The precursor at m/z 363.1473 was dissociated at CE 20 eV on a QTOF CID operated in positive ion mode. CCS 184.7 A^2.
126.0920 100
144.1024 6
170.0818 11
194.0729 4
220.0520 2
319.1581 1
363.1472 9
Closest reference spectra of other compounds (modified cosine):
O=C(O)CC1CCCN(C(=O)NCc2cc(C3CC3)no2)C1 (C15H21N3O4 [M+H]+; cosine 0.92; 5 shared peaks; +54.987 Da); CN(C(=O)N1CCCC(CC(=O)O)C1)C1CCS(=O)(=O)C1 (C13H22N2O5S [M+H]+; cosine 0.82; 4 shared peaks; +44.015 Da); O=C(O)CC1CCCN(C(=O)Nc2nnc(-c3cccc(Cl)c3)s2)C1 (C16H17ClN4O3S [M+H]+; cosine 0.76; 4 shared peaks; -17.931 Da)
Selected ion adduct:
[M+H]+
Elemental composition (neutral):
C17H19FN4O4
What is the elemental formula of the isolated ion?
C17H20FN4O4+
Assigned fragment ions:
194.0729 C9H9FN3O+, 144.1024 C7H14NO2+, 126.0920 C7H12NO+
Can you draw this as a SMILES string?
O=C(O)CC1CCCN(C(=O)NCc2nc(-c3cccc(F)c3)no2)C1
